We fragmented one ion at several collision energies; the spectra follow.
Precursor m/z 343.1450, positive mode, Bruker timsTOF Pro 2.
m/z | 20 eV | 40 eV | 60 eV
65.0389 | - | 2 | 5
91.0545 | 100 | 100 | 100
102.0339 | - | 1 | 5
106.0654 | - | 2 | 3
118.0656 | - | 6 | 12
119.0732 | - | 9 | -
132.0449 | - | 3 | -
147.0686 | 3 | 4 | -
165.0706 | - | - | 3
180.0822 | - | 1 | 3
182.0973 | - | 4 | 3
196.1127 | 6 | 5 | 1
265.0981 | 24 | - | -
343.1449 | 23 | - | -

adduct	[M+H]+
fragments	265.0981 C16H13N2O2+; 118.0656 C8H8N+; 91.0545 C7H7+
formula	C22H18N2O2
smiles	N#Cc1ccccc1OCC(=O)Nc1ccccc1Cc1ccccc1
